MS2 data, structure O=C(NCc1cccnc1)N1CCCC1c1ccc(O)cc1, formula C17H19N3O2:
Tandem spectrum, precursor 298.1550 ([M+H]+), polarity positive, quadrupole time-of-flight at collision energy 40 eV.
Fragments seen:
ProductMz    Height
   91.054        25
   92.050        32
   93.057       122
  107.051        45
  109.076        32
  119.086        42
  132.058        21
  135.056       999
  147.081       198
